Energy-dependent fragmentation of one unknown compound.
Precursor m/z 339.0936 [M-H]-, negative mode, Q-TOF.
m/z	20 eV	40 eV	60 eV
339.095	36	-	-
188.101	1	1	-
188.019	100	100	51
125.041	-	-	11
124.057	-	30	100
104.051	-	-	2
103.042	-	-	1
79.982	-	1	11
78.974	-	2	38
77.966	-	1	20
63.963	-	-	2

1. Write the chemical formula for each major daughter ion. 188.019 C7H7FNO2S-; 79.982 H2NO2S-; 78.974 HNO2S-; 77.966 NO2S-
2. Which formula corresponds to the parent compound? C14H17FN4O3S
3. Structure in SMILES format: Cc1c(F)cccc1S(=O)(=O)NCc1nnc(C2CCOC2)[nH]1
